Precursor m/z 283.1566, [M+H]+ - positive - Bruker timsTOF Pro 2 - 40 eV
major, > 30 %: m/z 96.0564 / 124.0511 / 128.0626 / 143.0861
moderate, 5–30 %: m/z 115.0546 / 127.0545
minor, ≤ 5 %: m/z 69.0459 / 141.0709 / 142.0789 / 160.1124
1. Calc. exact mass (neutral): 282.1481
2. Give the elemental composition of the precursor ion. C16H19N4O+
3. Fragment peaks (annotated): 143.0861 C11H11+, 128.0626 C10H8+, 96.0564 C4H6N3+
4. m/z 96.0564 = C4H6N3+
5. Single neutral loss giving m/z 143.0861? C5H8N4O
6. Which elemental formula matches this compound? C16H18N4O
7. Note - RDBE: 10
8. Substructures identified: amide, benzene ring, piperidine
9. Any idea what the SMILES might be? O=C(CCc1nnc[nH]1)N1CC2CCC1c1ccccc12
